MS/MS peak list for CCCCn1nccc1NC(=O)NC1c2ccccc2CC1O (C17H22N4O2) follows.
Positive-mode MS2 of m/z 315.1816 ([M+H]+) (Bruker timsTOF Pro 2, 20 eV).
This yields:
315.182|10% = C17H23N4O2+, 166.098|100% = C8H12N3O+, 150.092|20% = C9H12NO+,
140.119|13% = C7H14N3+, 133.065|34% = C9H9O+, 110.035|6% = C4H4N3O+
